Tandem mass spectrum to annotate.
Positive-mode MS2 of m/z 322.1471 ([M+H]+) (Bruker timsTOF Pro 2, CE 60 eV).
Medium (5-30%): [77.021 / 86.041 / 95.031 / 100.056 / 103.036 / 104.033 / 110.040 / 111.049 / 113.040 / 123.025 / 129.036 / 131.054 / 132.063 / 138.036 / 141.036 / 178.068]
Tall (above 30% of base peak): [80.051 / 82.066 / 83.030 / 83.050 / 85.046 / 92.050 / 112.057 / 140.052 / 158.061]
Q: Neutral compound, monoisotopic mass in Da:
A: 321.1388
Q: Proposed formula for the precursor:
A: C14H22F2NO5+
Q: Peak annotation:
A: 83.050 C5H7O+, 83.030 C2H5F2O+, 82.066 C5H8N+
Q: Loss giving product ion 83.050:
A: C9H15F2NO4
Q: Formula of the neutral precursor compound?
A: C14H21F2NO5
Q: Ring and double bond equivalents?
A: 4
Q: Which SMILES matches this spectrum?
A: CCOC(=O)C(F)(F)C1(O)CCN(C(=O)OCC2CC2)CC1
